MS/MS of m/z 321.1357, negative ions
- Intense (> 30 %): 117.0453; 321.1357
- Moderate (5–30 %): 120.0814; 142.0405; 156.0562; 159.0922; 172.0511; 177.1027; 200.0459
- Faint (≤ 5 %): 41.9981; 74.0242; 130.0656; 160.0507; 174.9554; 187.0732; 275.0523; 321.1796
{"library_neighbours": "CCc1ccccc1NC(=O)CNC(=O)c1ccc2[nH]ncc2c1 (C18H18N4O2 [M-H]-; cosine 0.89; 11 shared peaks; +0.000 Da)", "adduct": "[M-H]-", "neutral_mass": "322.1430", "formula": "C18H18N4O2", "diagnostic_ions": "41.9981 = cyanate", "smiles": "c1cc(C(=O)NCC(=O)Nc2c(C)cccc2C)cc2cn[nH]c12", "instrument": "Orbitrap ID-X", "collision_energy": "merged NCE 20/45/60"}
